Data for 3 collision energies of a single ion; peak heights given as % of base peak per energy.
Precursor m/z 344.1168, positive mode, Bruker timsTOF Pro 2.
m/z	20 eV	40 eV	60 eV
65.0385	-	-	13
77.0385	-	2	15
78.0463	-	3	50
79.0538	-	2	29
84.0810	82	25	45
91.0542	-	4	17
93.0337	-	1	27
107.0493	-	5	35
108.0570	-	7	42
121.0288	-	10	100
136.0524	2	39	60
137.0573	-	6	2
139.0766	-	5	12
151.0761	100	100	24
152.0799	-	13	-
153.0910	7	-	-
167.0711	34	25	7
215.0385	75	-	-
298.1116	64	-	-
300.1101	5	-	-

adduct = [M+H]+
fragments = 298.1116 C14H20NO4S+; 215.0385 C9H11O4S+; 151.0761 C9H11O2+; 139.0766 C8H11O2+; 136.0524 C8H8O2+; 108.0570 C7H8O+; 107.0493 C7H7O+; 93.0337 C6H5O+
formula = C15H21NO6S
smiles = COc1cc(C)c(S(=O)(=O)N2CCCCC2C(=O)O)cc1OC
